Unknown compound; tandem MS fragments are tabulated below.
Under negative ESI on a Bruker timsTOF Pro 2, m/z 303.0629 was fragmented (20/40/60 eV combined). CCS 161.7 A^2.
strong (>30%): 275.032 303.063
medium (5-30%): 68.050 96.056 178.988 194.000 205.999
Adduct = [M-H]-
Precursor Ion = C12H11ClF3N4-
Formula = C12H12ClF3N4
Rdbe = 7
Smiles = CCn1nncc1CNc1ccc(Cl)c(C(F)(F)F)c1
